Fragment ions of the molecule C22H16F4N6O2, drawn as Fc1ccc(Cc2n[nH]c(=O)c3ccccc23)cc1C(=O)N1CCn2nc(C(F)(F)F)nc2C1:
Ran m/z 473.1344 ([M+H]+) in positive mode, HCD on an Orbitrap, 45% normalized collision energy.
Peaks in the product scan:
103.054:4 130.028:5 135.044:5 137.039:100 159.055:11 233.070:3 239.061:3 253.077:13 261.065:10 264.045:2 281.072:90 305.084:41 323.095:16
